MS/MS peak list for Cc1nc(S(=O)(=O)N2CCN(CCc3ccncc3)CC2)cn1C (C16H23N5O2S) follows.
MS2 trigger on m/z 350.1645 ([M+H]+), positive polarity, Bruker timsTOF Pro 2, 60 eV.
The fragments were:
abundant [over 30%]	159.023, 109.077, 98.084, 97.076, 95.061
less abundant [5 to 30%]	202.064, 161.017, 143.028, 115.033, 101.017, 83.061, 82.053, 74.006, 70.066, 68.050
low abundance [up to 5%]	111.056, 106.065, 82.065, 80.049, 69.045
CCS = 180.5
